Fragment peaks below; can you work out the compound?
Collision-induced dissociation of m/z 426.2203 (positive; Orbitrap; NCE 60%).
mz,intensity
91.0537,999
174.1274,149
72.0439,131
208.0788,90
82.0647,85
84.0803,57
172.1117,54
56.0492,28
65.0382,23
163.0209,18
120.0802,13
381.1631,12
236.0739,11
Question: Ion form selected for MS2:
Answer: [M+H]+
Question: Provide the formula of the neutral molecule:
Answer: C24H31N3O2S
Question: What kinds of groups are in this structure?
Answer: amide; tertiary amine; benzene ring; piperidine; thiophene
Question: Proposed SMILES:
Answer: CN(C)C(=O)c1cc2c(s1)CCC(C(=O)NC1CCN(Cc3ccccc3)CC1)C2
Question: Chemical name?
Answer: N5-(1-BENZYLPIPERIDIN-4-YL)-N2,N2-DIMETHYL-4,5,6,7-TETRAHYDRO-1-BENZOTHIOPHENE-2,5-DICARBOXAMIDE
